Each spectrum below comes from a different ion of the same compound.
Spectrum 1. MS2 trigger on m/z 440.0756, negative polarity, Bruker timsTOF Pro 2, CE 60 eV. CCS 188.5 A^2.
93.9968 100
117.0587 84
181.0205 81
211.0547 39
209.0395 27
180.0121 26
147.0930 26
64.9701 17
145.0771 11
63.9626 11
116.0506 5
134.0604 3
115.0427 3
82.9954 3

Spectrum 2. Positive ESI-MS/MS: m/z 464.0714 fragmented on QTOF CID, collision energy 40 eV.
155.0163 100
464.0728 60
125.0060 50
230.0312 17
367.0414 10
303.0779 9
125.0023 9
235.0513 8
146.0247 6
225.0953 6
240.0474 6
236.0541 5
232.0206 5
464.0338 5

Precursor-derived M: 441.0829 from 440.0756 as [M-H]-; 441.0822 from 464.0714 as [M+Na]+.
Formula	C21H19N3O4S2
Fragments	from the [M-H]- precursor, 211.0547 C9H11N2O2S-; 181.0205 C8H7NO2S-; 180.0121 C8H6NO2S-; 117.0587 C8H7N-; 93.9968 CH4NO2S-
Smiles	CNS(=O)(=O)c1ccc2c(c1)N(C(=O)c1ccccc1NC(=O)c1cccs1)CC2
